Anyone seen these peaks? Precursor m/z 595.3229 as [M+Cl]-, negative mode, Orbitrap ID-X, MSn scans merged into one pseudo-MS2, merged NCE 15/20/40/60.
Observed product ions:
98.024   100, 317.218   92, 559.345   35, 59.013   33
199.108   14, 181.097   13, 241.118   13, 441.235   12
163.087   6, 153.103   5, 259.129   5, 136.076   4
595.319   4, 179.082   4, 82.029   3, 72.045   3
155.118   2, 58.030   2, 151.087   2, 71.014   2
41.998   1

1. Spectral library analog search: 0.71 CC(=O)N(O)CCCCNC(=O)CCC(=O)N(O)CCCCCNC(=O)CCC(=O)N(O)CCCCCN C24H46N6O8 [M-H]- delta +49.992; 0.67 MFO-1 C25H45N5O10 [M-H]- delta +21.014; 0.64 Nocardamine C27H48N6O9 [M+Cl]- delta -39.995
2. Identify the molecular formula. C25H48N6O8
3. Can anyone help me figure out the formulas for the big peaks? 559.345 C25H47N6O8-; 441.235 C20H33N4O7-; 317.218 C14H29N4O4-; 163.087 C9H11N2O-; 153.103 C8H13N2O-; 98.024 C4H4NO2-; 59.013 C2H3O2-
4. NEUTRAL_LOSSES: ClH (hydrogen chloride) to 559.345
5. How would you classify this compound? Carboxylic acids and derivatives / Carboxylic acid derivatives
6. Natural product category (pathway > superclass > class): Fatty acids; Fatty amides; N-acyl amines
7. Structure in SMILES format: C(CCCCNC(=O)CCC(=O)N(O)CCCCCNC(=O)CCC(=O)N(O)CCCCCN)N(O)C(C)=O
8. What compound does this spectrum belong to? deferoxamine
9. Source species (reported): Streptomyces coelicolor, Streptomyces albidoflavus, Streptomyces pilosus, Streptomyces venezuelae, among others
